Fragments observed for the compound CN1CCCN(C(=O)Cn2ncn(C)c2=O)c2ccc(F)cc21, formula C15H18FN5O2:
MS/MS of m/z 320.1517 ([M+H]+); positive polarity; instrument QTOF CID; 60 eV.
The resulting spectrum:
[110.042, 10] = C6H5FN+;[112.051, 21];[124.056, 9] = C7H7FN+;[137.052, 23] = C7H6FN2+;[142.062, 7] = C5H8N3O2+;[148.057, 19] = C9H7FN+;[149.054, 10];[150.059, 8] = C8H7FN2+;[151.068, 100] = C8H8FN2+;[153.083, 7] = C8H10FN2+;[162.072, 8] = C10H9FN+;[163.068, 14] = C9H8FN2+;[164.075, 12] = C9H9FN2+;[165.083, 26] = C9H10FN2+;[166.091, 13] = C9H11FN2+;[187.068, 4] = C11H8FN2+
